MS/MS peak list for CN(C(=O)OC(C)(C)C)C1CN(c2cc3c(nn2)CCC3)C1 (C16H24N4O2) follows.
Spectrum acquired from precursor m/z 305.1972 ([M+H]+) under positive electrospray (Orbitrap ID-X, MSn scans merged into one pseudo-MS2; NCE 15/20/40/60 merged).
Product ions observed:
249.135=100% (C12H17N4O2+)
205.145=72% (C11H17N4+)
174.103=46% (C10H12N3+)
162.103=16% (C9H12N3+)
148.087=8% (C8H10N3+)
136.087=7% (C7H10N3+)
94.065=6% (C6H8N+)
70.065=6% (C4H8N+)
160.087=5% (C9H10N3+)
146.071=4% (C8H8N3+)
305.197=4% (C16H25N4O2+)
69.045=3%
44.049=3% (C2H6N+)
119.060=3% (C7H7N2+)
92.049=3%
